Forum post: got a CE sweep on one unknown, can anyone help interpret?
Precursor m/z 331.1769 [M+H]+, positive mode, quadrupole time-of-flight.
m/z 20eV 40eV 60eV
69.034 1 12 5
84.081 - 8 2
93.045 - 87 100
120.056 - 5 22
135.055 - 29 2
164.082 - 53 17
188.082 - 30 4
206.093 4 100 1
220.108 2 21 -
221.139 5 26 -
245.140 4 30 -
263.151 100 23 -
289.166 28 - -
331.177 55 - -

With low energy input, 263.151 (C13H19N4O2+) is the prominent product ion; with high energy input, 93.045 (C5H5N2+) is.
Which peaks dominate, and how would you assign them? 289.166 C15H21N4O2+; 263.151 C13H19N4O2+; 245.140 C13H17N4O+; 221.139 C11H17N4O+; 220.108 C11H14N3O2+; 206.093 C10H12N3O2+; 188.082 C10H10N3O+; 164.082 C8H10N3O+. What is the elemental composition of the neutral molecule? C17H22N4O3. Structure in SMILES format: CC(=O)Nc1cccc(C(=O)N2CCN(C(=O)C3CC3)C(C)C2)n1.
